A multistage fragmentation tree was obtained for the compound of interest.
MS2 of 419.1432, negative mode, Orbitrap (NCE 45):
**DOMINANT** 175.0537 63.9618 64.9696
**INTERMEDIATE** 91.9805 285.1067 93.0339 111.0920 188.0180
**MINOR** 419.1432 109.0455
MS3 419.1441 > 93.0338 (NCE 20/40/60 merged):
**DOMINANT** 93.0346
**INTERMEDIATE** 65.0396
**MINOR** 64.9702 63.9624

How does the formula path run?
C21H24FN2O4S- -(C15H19FN2O3S)-> C6H5O-
ADDUCT: [M-H]-
FORMULA: C21H25FN2O4S
SMILES: O=C(COc1ccccc1)N1CCC(CNS(=O)(=O)Cc2cccc(F)c2)CC1
